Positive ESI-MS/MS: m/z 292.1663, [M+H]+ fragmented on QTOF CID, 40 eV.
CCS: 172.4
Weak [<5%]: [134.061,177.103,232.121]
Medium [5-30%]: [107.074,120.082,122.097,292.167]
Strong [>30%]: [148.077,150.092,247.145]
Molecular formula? C15H21N3O3. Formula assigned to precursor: C15H22N3O3+. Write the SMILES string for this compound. n1cc(C(=O)N2CCC(O)(C(N)=O)CC2)ccc1C(C)C.
